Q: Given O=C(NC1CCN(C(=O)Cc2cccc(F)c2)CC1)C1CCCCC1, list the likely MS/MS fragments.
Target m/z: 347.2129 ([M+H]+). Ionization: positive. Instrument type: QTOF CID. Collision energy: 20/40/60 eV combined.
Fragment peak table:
83.0863,20 "C6H11+"|84.0821,14 "C5H10N+"|109.0456,21 "C7H6F+"|220.1139,15 "C13H15FNO+"|237.1405,100 "C13H18FN2O+"|347.2136,48 "C20H28FN2O2+"
